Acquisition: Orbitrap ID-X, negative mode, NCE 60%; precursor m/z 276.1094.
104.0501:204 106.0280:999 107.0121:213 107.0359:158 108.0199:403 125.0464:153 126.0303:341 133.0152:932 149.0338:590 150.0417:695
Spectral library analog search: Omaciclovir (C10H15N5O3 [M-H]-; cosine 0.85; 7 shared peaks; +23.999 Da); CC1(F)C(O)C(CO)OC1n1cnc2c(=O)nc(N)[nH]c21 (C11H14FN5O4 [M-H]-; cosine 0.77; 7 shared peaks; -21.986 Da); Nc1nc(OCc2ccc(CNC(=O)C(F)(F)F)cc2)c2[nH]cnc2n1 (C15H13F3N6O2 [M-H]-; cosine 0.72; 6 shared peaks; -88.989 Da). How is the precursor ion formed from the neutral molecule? [M-H]-. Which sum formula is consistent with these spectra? C12H15N5O3. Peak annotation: 150.0417 C5H4N5O-; 149.0338 C5H3N5O-; 133.0152 C5HN4O-; 107.0359 C4H3N4-; 106.0280 C4H2N4-. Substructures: alcohol, imidazole, pyrimidine. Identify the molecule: Entecavir. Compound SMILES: C=C1C(CO)C(O)CC1n1cnc2c(=O)nc(N)[nH]c21.
